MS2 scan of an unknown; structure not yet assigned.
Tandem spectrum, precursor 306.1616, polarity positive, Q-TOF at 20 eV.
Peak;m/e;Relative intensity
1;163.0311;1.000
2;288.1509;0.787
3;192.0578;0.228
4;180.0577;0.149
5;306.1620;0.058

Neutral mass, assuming [M+H]+: 306.1616 - 1.0073 = 305.1543 Da.
Taking C16H20FN3O2 from the 20 candidates at 10 ppm (+1.2 ppm error, RDBE 8).
Assign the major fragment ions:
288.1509 C16H19FN3O+, loss of water (H2O)
192.0578 C9H7FN3O+, loss of C7H14O
180.0577 C8H7FN3O+, loss of C8H14O
163.0311 C8H4FN2O+, loss of C8H17NO
The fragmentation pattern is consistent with O=C(NCCC1CCCCC1O)c1ccc2[nH]cnc2c1F, formula C16H20FN3O2.
